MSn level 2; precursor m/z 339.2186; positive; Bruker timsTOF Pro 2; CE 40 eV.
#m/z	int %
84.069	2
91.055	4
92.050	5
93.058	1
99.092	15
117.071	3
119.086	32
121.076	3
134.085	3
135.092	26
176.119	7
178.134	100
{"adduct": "[M+H]+", "formula": "C20H26N4O", "smiles": "Cc1ccc(C(C)NC(=O)N2CCN(Cc3ccccn3)CC2)cc1"}
